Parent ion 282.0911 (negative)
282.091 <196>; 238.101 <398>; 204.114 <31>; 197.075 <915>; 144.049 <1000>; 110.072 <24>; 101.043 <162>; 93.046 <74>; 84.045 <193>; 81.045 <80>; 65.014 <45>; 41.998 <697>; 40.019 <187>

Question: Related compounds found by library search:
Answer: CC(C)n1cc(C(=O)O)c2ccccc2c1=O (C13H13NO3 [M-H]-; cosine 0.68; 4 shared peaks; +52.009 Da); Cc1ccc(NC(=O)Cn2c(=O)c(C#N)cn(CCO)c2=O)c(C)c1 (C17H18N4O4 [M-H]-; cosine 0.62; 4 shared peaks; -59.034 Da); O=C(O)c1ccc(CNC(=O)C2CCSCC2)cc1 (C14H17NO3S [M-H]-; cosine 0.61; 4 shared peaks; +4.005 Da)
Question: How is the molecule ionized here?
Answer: [M-H]-
Question: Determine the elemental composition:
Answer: C12H17N3O3S
Question: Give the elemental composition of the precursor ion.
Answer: C12H16N3O3S-
Question: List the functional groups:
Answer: carboxylic acid; amide; thioether; pyrazole
Question: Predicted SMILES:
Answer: O=C(O)c1cc(CCNC(=O)C2CCSCC2)[nH]n1
Question: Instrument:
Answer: Orbitrap ID-X, MSn scans merged into one pseudo-MS2
Question: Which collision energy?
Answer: merged NCE 20/30/40/60
